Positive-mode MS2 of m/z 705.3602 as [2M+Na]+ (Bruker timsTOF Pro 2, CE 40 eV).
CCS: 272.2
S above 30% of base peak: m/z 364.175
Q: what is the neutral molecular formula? C18H23N5O2. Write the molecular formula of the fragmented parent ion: C36H46N10NaO4+. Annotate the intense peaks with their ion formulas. 364.175 C18H23N5NaO2+.
